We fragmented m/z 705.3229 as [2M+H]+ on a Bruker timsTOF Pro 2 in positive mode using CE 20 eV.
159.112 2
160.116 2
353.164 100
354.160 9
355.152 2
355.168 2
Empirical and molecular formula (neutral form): C16H24N4O3S
Fragment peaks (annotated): 353.164 C16H25N4O3S+
Which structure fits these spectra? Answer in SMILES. C1CCCCc2nc(NC(=O)N3CCCN(C(=O)OC)CC3)sc21
Which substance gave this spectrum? methyl 4-({4H,5H,6H,7H,8H-cyclohepta[d][1,3]thiazol-2-yl}carbamoyl)-1,4-diazepane-1-carboxylate
